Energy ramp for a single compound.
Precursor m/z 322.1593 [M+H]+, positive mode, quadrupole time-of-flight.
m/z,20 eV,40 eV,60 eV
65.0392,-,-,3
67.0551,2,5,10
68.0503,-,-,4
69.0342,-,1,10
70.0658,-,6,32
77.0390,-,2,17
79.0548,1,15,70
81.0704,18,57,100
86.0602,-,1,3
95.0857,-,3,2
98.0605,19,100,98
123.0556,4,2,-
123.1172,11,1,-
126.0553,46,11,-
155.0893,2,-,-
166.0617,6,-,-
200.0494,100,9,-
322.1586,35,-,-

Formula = C16H23N3O2S
Smiles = C=CCC1(CSc2nnc(CN3CCCC3=O)o2)CCCC1
Name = 1-{[5-({[1-(prop-2-en-1-yl)cyclopentyl]methyl}sulfanyl)-1,3,4-oxadiazol-2-yl]methyl}pyrrolidin-2-one
